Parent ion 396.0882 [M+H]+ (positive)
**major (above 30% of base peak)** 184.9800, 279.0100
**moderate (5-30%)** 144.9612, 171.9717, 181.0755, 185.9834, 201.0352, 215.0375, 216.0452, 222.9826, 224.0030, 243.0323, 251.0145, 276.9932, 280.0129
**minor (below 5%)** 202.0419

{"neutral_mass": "395.0803", "candidate_formulas": "C14H14FN7O4S (-0.7 ppm), C18H19Cl2N3O3 (+1.5 ppm), C10H16F3N3O10 (+5.4 ppm), C15H18ClF3N3O2P (+8.1 ppm), C11H17F4N3O6S (+8.9 ppm); 172 CHNOPSFCl formulas within 10 ppm", "formula": "C18H19Cl2N3O3", "fragments": "279.0100 C13H9Cl2N2O+; 251.0145 C12H9Cl2N2+; 222.9826 C10H5Cl2N2+; 215.0375 C12H8ClN2+; 181.0755 C12H9N2+", "smiles": "OC1COCC1N(C)C(=O)c1nn(-c2ccc(Cl)cc2Cl)c2c1CCC2", "instrument": "Bruker timsTOF Pro 2", "collision_energy": "60 eV", "ccs": "192.8"}
